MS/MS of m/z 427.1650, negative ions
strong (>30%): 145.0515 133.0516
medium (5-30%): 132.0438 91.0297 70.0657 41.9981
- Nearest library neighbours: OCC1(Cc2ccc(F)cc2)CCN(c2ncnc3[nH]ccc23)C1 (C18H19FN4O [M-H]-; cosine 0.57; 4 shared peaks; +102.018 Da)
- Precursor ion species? [M-H]-
- Molecular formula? C21H25ClN6O2
- What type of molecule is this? Carboxylic acids and derivatives / Amino acids, peptides, and analogues
- SMILES: NC1(C(=O)NC(CCO)c2ccc(Cl)cc2)CCN(c2ncnc3[nH]ccc23)CC1
- Title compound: capivasertib
- Instrument: Orbitrap ID-X
- Energy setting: NCE 60
